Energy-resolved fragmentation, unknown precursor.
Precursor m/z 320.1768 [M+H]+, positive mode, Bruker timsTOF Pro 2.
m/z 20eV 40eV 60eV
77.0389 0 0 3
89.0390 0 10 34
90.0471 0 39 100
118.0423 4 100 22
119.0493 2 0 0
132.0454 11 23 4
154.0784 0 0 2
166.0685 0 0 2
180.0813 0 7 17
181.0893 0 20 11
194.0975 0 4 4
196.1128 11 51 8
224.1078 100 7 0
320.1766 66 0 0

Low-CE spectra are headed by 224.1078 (C15H14NO+); high-CE spectra are headed by 90.0471 (C7H6+).
Question: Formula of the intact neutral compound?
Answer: C20H21N3O
Question: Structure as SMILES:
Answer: Cc1cccc(NC(=O)c2ccc(Cn3nc(C)cc3C)cc2)c1
